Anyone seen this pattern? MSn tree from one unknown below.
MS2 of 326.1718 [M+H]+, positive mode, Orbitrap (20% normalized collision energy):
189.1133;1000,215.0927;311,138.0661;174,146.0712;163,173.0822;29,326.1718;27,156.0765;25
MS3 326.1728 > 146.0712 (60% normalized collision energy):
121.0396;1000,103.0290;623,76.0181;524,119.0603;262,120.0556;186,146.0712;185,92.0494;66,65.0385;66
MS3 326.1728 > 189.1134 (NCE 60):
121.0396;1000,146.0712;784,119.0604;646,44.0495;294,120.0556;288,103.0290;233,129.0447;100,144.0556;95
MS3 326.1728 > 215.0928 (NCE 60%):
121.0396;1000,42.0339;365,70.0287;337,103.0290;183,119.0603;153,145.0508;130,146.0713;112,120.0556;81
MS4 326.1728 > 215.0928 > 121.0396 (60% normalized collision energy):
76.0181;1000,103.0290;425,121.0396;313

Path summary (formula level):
C16H20N7O+ -(C8H12N4O)-> C8H8N3+
C16H20N7O+ -(C6H7N3O)-> C10H13N4+
C16H20N7O+ -(C5H9N3)-> C11H11N4O+ -(C5H6N2)-> C6H5N2O+
Q: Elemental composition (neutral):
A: C16H19N7O
Q: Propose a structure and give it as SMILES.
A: CCn1cc(NC(=O)N2CCN(c3ccc(C#N)cn3)CC2)cn1
